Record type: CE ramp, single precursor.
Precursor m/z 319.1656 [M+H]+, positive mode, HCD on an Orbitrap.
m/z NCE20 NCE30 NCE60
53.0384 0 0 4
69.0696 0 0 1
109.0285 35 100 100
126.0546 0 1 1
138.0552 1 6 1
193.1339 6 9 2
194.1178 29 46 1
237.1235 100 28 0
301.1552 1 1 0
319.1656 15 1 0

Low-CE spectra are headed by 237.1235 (C12H17N2O3+); high-CE spectra are headed by 109.0285 (C6H5O2+).
1. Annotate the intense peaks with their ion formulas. 237.1235 C12H17N2O3+; 194.1178 C11H16NO2+; 109.0285 C6H5O2+
2. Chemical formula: C17H22N2O4
3. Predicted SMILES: Cc1ccc(C(=O)NCC(C)(C)CNC(=O)c2ccc(C)o2)o1
